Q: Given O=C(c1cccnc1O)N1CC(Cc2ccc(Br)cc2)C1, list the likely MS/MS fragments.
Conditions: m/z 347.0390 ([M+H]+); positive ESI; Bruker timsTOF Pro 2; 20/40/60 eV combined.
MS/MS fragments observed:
# Ion m/z,RelativeIntensity,Annotation
94.0293,22,C5H4NO+
115.0548,4,C9H7+
121.0399,5,C6H5N2O+
122.0242,100,C6H4NO2+
129.0702,9,C10H9+
130.0780,26,C10H10+
151.0506,5,C7H7N2O2+
168.9653,5,C7H6Br+
208.9962,13,C10H10Br+
226.0231,10,C10H13BrN+
347.0394,37,C16H16BrN2O2+
CCS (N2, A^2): 166.0
